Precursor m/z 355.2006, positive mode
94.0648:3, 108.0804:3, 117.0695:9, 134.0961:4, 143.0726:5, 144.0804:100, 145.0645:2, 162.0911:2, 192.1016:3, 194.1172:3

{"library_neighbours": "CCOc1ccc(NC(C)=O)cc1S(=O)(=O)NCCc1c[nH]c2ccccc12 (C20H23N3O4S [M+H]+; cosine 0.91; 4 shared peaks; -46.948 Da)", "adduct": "[M+H]+", "candidate_formulas": "C17H30F3O2P (-0.6 ppm), C11H24F2N8O3 (-1.7 ppm), C21H26N2O3 (-2.9 ppm); 20 CHNOPSFCl formulas within 5 ppm", "formula": "C21H26N2O3", "precursor_ion": "C21H27N2O3+", "fragments": "144.0804 C10H10N+, 143.0726 C10H9N+, 117.0695 C9H9+", "rdbe": "10", "smiles": "COC(=O)C1C(O)CCC2CN3CCc4c([nH]c5ccccc45)C3CC21", "instrument": "Orbitrap ID-X", "collision_energy": "NCE 60%"}
